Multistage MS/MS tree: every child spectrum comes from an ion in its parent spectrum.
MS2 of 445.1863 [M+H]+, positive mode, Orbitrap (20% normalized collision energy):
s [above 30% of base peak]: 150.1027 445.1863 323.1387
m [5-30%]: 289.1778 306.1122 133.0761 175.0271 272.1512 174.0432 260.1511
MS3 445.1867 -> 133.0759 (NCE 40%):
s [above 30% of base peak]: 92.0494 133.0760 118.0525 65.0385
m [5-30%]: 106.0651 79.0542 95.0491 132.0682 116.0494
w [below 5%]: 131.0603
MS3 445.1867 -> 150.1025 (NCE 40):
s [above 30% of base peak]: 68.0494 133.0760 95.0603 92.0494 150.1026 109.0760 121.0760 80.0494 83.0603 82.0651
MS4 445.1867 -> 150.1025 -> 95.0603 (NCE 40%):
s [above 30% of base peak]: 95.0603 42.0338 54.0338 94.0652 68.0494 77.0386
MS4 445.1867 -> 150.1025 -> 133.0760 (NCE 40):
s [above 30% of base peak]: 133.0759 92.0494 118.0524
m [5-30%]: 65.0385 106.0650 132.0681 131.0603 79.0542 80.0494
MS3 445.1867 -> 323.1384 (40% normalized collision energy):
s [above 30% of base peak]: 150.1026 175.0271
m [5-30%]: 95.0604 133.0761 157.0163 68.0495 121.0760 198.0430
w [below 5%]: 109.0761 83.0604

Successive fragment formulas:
C20H26ClN8O2+ -(C12H17ClN6O2)-> C8H9N2+
C20H26ClN8O2+ -(C12H14ClN5O2)-> C8H12N3+ -(C3H5N)-> C5H7N2+
C20H26ClN8O2+ -(C12H14ClN5O2)-> C8H12N3+ -(H3N)-> C8H9N2+
C20H26ClN8O2+ -(C6H6N2O)-> C14H20ClN6O+
Question: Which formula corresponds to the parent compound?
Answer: C20H25ClN8O2
Question: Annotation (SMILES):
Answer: CCc1n[nH]c(C(=O)N2CC(NC(=O)CCc3cn[nH]c3)C(c3cnn(C)c3)C2)c1Cl
